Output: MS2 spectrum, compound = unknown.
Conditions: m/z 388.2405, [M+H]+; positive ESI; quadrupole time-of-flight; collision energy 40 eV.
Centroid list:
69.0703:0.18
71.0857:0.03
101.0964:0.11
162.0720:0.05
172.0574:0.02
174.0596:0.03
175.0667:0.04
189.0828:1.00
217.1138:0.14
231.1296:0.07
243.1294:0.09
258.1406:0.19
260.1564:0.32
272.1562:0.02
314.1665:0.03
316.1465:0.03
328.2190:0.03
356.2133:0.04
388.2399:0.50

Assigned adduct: [M+H]+. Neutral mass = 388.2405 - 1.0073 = 387.2332 Da.
The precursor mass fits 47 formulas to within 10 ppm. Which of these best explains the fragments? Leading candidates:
C23H34NO2P +1.3 ppm, 97%
C22H30FN3O2 +2.6 ppm, 99%
C17H33N5O3S +7.3 ppm, 99%
While C22H30FN3O2 and C17H33N5O3S explain an equal share of the peaks, the assignment goes to C22H30FN3O2 (+2.6 ppm, RDBE 9).
Interpreting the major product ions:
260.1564 C15H19FN3+, loss of C7H12O2
258.1406 C15H17FN3+, loss of C7H14O2
243.1294 C15H16FN2+, loss of C7H15NO2
231.1296 C14H16FN2+, loss of C8H15NO2
217.1138 C13H14FN2+, loss of C9H17NO2
189.0828 C11H10FN2+, loss of C11H21NO2
175.0667 C10H8FN2+, loss of C12H23NO2
101.0964 C6H13O+, loss of C16H18FN3O
69.0703 C5H9+, loss of C17H22FN3O2
Substructure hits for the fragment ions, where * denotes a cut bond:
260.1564 *N1Cc2cnn(-c3ccccc3F)c2CC(C)(C)C1
258.1406 *N1Cc2cnn(-c3ccccc3F)c2CC(C)(C)C1
243.1294 *Cc1cnn(-c2ccccc2F)c1CC(C)(C)C*
217.1138 *c1cnn(-c2ccccc2F)c1CC(*)(C)C
Structure: COC(CC(C)C)C(=O)N1Cc2cnn(-c3ccccc3F)c2CC(C)(C)C1 (C22H30FN3O2).
